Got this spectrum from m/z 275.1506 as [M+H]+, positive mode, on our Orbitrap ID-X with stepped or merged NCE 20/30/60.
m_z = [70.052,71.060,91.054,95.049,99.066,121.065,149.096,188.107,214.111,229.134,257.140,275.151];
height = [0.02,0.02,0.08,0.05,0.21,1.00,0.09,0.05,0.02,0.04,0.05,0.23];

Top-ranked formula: C14H18N4O2
Candidate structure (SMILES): C(=O)(Nc1cn(C)nn1)C(C)Cc1ccc(OC)cc1
